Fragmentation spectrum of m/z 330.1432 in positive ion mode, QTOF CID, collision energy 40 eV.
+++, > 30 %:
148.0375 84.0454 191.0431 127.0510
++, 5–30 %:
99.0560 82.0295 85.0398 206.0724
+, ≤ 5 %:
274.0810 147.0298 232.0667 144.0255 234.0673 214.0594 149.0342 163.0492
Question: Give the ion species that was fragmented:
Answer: [M+H]+
Question: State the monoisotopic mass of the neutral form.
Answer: 329.1351
Question: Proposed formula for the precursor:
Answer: C15H19F3N3O2+
Question: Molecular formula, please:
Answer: C15H18F3N3O2
Question: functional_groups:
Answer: amide, lactam, pyridine, trifluoromethyl
Question: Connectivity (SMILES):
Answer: CC(C)(C)N1CC(NC(=O)c2ccncc2C(F)(F)F)CC1=O
